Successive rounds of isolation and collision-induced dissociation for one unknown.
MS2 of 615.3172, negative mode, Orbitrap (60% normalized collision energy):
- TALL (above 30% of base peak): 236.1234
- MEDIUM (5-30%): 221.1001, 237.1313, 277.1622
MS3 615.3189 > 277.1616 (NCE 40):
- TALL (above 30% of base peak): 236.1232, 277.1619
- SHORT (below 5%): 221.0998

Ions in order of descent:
C35H51O5S2- -(C18H26O4S)-> C17H25OS-
ADDUCT: [M-H]-
FORMULA: C35H52O5S2
CLASS: Benzenoids > Phenol esters
SMILES: CC(C)(Sc1cc(C(C)(C)C)c(O)c(C(C)(C)C)c1)Sc1cc(C(C)(C)C)c(OC(=O)CCC(=O)O)c(C(C)(C)C)c1
NAME: Succinobucol
